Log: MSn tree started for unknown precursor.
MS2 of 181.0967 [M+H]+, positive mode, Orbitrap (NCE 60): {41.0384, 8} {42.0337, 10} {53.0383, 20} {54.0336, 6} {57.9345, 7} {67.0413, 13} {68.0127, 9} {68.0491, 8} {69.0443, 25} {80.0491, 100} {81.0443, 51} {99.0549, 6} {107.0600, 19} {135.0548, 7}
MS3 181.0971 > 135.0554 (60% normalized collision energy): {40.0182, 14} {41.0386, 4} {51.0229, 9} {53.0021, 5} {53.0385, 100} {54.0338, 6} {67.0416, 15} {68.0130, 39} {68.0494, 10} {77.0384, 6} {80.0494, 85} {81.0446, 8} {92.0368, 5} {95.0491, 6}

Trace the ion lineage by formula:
C9H13N2O2+ -(C2H6O)-> C7H7N2O+
Which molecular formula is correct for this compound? C9H12N2O2. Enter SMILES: CCn1ncc(C(=O)O)c1C1CC1. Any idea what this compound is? 5-cyclopropyl-1-ethyl-1H-pyrazole-4-carboxylic acid.
